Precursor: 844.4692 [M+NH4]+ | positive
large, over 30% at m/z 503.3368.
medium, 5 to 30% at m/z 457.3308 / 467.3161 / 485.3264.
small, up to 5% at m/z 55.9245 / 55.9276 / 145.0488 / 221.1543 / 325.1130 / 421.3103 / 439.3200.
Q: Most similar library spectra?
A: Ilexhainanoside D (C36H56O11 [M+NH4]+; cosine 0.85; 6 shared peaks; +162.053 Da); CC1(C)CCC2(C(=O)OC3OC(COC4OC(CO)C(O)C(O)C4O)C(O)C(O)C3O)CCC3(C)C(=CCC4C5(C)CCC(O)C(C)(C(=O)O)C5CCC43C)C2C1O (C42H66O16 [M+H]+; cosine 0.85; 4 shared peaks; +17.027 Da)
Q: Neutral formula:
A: C42H66O16
Q: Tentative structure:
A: CC1CCC2(C(=O)OC3OC(COC4OC(CO)C(O)C(O)C4O)C(O)C(O)C3O)CCC3(C)C(=CCC4C5(C)CCC(O)C(C)(C(=O)O)C5CCC43C)C2C1(C)O
Q: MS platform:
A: Orbitrap ID-X
Q: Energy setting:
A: NCE 15
